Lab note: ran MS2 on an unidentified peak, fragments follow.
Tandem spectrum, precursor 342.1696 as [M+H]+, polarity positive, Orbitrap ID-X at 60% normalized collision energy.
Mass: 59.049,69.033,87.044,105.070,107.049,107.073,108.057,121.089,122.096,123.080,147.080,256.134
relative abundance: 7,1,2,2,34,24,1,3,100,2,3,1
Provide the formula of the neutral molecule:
C20H23NO4
What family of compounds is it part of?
Benzenoids > Benzene and substituted derivatives > Phenoxyacetic acid derivatives
Which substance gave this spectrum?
Efaproxiral
Candidate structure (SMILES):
Cc1cc(C)cc(NC(=O)Cc2ccc(OC(C)(C)C(=O)O)cc2)c1
